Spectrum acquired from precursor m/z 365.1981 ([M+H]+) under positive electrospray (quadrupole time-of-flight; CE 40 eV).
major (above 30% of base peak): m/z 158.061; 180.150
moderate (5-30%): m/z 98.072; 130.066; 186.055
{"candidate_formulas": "C19H29N2O3P (-2.1 ppm), C21H24N4O2 (+2.5 ppm), C18H25F5N2 (-8.1 ppm); 49 CHNOPSFCl formulas within 10 ppm", "formula": "C21H24N4O2", "smiles": "Cn1nc(C2CCCCC2)cc1NC(=O)Cc1cc2ccccc2[nH]c1=O"}
